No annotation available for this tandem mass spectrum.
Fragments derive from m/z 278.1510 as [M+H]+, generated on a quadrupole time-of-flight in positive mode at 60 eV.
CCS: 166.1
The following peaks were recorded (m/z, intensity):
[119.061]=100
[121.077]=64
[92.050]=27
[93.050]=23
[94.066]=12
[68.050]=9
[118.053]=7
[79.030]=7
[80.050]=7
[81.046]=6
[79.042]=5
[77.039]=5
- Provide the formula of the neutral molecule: C14H19N3O3
- Identify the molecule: 3-[1-(2-cyclopropylpyrimidin-4-yl)-N-(propan-2-yl)formamido]propanoic acid
- Report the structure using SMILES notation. CC(C)N(CCC(=O)O)C(=O)c1ccnc(C2CC2)n1
